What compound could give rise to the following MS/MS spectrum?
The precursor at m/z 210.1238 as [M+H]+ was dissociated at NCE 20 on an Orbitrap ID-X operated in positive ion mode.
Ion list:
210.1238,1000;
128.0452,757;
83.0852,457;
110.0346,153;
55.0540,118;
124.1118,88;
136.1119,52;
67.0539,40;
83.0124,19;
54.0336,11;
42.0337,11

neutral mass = 209.1164
fragments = 128.0452 C4H6N3O2+; 110.0346 C4H4N3O+; 83.0852 C6H11+; 67.0539 C5H7+; 55.0540 C4H7+
formula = C10H15N3O2
smiles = Cc1c(C(=O)O)nnn1CC1CCCC1
name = 1-(cyclopentylmethyl)-5-methyl-1H-1,2,3-triazole-4-carboxylic acid
